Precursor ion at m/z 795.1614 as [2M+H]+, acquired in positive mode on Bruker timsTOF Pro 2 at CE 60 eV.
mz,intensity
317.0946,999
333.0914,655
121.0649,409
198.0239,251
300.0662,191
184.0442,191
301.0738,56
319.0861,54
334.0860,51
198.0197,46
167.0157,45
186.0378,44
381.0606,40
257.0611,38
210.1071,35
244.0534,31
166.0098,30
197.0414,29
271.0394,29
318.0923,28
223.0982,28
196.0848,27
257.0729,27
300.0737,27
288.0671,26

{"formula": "C16H19N3O5S2", "smiles": "Cc1cc(CNC(=O)c2ccc(S(N)(=O)=O)c(C)c2)ccc1S(N)(=O)=O"}
